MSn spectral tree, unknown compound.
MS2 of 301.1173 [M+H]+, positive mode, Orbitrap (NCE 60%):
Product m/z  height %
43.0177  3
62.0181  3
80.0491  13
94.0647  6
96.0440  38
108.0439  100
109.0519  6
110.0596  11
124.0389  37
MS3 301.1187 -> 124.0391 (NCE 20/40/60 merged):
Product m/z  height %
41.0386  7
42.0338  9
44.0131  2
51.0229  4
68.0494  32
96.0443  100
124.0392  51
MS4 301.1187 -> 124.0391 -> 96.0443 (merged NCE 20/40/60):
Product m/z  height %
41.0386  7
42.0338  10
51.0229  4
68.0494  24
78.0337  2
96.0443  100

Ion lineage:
C16H17N2O4+ -(C10H11NO2)-> C6H6NO2+ -(CO)-> C5H6NO+
What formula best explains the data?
C16H16N2O4
Write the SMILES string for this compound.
CC(=O)Nc1ccc(Oc2ccc(NC(C)=O)cc2O)cc1
